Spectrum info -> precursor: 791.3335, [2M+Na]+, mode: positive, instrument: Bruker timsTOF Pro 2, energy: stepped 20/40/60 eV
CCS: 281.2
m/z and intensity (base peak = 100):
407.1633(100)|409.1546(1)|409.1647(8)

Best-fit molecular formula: C19H24N6OS. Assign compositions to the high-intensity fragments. 407.1633 C19H24N6NaOS+.
